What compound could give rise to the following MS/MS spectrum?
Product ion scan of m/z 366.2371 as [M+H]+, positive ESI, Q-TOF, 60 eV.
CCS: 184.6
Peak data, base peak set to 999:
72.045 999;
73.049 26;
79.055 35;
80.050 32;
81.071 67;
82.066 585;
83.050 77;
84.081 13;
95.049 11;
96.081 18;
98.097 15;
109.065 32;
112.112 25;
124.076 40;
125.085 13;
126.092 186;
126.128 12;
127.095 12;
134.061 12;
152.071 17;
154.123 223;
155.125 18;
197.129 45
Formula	C17H30F3N3O2
Smiles	CC(C)(C)CC(NC(=O)N1CCC(CC(=O)N(C)C)CC1)C(F)(F)F
